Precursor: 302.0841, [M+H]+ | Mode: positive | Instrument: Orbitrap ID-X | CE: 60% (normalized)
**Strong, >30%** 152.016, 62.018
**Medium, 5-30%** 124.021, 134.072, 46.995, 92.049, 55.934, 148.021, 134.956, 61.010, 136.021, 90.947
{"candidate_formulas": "C16H15NO3S (-1.5 ppm), C17H8FN5 (+1.5 ppm), C10H14F3NO6 (-1.7 ppm), C10H18Cl2FN3O2 (+2.7 ppm), C9H12FN7O2S (+3.7 ppm); 24 CHNOPSFCl formulas within 5 ppm", "formula": "C16H15NO3S", "precursor_ion": "C16H16NO3S+", "fragments": "152.016 C7H6NOS+; 148.021 C8H6NS+; 134.072 C9H10O+; 124.021 C6H6NS+; 92.049 C6H6N+; 62.018 C2H6S+; 61.010 C2H5S+; 46.995 CH3S+", "rdbe": "10"}
